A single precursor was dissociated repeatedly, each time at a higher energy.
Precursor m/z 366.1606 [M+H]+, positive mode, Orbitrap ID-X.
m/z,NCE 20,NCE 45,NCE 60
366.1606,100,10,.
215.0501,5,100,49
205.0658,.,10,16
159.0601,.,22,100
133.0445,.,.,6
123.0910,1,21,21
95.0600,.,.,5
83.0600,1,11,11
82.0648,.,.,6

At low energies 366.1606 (C21H21FN3O2+) dominates the spectrum; 159.0601 (C11H8F+) does so at high energies.
Q: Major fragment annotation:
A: 215.0501 C13H8FO2+, 159.0601 C11H8F+, 123.0910 C7H11N2+, 83.0600 C4H7N2+
Q: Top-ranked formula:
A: C21H20FN3O2
Q: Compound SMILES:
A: Cc1nccn1CC1CN(C(=O)c2cccc(Oc3ccc(F)cc3)c2)C1
Q: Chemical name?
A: 1-({1-[3-(4-fluorophenoxy)benzoyl]azetidin-3-yl}methyl)-2-methyl-1H-imidazole
